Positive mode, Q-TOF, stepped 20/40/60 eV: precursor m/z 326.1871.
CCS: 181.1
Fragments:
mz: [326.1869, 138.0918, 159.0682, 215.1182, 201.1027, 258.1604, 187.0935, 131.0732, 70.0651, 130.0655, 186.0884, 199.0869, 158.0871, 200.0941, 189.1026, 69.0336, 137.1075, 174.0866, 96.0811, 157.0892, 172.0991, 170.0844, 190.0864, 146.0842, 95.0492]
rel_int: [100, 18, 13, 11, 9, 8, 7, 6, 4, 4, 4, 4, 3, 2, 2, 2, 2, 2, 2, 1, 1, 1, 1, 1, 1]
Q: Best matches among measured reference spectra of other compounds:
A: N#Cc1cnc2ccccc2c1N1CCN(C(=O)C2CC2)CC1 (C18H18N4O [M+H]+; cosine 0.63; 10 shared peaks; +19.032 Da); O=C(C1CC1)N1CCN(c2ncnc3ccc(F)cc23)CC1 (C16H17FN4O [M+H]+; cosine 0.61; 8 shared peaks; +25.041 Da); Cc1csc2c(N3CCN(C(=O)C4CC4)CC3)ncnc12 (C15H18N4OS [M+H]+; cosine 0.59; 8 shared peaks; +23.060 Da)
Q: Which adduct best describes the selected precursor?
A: [M+H]+
Q: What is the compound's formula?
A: C19H23N3O2
Q: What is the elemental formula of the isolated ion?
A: C19H24N3O2+
Q: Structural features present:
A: amide, methoxy, benzene ring, pyridine, piperazine
Q: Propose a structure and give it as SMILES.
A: COc1ccc2nc(C)cc(N3CCN(C(=O)C4CC4)CC3)c2c1
